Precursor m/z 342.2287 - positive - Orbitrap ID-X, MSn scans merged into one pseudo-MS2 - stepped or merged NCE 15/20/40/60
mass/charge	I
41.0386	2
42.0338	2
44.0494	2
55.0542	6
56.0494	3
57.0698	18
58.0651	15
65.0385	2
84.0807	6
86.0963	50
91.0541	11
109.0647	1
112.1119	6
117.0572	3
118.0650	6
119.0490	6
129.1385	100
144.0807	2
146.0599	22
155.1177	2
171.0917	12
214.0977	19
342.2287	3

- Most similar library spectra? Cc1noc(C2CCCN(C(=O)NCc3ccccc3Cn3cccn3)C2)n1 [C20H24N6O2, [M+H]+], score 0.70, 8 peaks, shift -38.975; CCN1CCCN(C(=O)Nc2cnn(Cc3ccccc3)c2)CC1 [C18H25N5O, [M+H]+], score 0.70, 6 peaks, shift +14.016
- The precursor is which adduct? [M+H]+
- What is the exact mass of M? 341.2216
- What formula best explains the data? C19H27N5O
- Top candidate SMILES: CC1(C)CN(C(=O)NCc2ccccc2Cn2cccn2)CCCN1
